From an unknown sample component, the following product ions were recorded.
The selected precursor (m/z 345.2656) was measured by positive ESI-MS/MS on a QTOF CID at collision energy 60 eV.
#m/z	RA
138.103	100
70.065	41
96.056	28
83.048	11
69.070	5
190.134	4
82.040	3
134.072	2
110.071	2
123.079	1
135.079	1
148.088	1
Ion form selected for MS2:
[M+H]+
Provide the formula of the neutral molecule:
C20H32N4O
Structure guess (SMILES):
O=C(CC1CCCCCC1)N1CCCC1c1nnc2n1CCCCC2
